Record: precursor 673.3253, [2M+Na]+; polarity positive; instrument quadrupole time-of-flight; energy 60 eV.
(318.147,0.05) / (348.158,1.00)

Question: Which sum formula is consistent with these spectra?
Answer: C20H23NO3
Question: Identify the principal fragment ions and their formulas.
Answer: 348.158 C20H23NNaO3+, 318.147 C19H21NNaO2+
Question: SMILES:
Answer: COc1cccc(CN(C)C(=O)CC2OCCc3ccccc32)c1
